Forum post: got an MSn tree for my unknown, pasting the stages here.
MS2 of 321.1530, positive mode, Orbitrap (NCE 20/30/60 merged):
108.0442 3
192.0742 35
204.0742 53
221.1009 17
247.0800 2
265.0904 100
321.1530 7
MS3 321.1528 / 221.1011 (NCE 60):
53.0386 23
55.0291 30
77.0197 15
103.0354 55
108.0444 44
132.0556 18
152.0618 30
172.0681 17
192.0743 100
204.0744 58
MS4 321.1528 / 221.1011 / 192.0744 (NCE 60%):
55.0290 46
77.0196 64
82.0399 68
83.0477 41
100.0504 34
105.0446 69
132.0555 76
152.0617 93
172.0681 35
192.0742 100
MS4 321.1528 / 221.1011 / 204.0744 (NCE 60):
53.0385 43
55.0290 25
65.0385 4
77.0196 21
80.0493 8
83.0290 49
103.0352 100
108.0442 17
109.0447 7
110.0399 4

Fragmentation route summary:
C13H20F3N4O2+, minus C5H8O2 gives C8H12F3N4+, minus CH3N gives C7H9F3N3+
C13H20F3N4O2+, minus C5H8O2 gives C8H12F3N4+, minus H3N gives C8H9F3N3+
{"adduct": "[M+H]+", "formula": "C13H19F3N4O2", "smiles": "CC(C)(C)OC(=O)NCc1nnc2n1CC(C(F)(F)F)CC2"}
